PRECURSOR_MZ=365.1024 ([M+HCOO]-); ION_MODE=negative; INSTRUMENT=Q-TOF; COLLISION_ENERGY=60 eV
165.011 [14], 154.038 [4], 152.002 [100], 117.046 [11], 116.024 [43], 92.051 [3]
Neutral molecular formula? C15H17ClN4O2. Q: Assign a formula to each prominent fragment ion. 152.002 C6H3ClN3-; 117.046 C7H5N2-; 116.024 C6H2N3-; 92.051 C6H6N-. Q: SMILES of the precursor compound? CNC(=O)C12CCOCC1CN(c1ncc(C#N)cc1Cl)C2.
